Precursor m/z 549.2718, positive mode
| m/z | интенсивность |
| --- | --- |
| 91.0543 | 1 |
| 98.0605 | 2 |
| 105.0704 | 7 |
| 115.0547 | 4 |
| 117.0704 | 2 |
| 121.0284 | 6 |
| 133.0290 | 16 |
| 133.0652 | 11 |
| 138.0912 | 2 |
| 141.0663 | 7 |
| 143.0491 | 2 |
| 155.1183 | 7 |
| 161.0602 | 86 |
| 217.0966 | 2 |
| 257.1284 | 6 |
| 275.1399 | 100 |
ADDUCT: [2M+H]+
NEUTRAL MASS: 274.1317
FORMULA: C15H18N2O3
FRAGMENTS: 275.1399 C15H19N2O3+, 161.0602 C10H9O2+, 141.0663 C6H9N2O2+, 133.0652 C9H9O+, 133.0290 C8H5O2+
GROUPS: amide; lactam; benzene ring
SMILES: C=CCOc1ccccc1C(=O)NCC1CCC(=O)N1
INSTRUMENT: Bruker timsTOF Pro 2
COLLISION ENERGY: stepped 20/40/60 eV
CCS: 229.2
